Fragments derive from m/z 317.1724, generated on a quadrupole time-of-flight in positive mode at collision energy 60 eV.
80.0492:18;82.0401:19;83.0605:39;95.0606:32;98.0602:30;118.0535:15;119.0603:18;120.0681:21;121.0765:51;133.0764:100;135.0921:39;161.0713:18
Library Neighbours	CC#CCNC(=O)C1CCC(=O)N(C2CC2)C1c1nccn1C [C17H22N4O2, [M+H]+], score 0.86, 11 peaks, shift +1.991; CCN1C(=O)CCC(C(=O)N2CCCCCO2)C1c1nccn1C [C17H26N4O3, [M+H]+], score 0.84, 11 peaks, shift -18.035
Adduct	[M+H]+
Formula	C15H20N6O2
Smiles	CCN1C(=O)CCC(C(=O)Nc2cn[nH]c2)C1c1nccn1C
